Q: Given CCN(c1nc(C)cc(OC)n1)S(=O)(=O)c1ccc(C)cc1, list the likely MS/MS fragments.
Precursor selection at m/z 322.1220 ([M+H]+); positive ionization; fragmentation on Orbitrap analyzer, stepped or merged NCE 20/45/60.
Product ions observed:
91.0540:0.12  96.0440:0.02  109.0645:0.08  110.0710:0.03  119.0602:0.12
123.0550:0.09  124.0629:0.05  138.0660:0.09  139.0739:0.14  152.0816:0.85
155.0160:0.06  166.0975:0.08  167.1053:0.10  182.0925:0.06  294.0911:0.03
322.1221:1.00
